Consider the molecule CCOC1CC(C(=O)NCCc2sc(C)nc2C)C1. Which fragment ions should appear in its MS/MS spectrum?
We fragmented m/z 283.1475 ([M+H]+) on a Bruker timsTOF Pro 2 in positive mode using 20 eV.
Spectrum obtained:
| m/z | rel. int. |
|---|---|
| 99.045 | 10 |
| 127.076 | 4 |
| 140.053 | 47 |
| 157.080 | 32 |
| 167.053 | 5 |
| 183.059 | 3 |
| 237.106 | 48 |
| 283.148 | 100 |
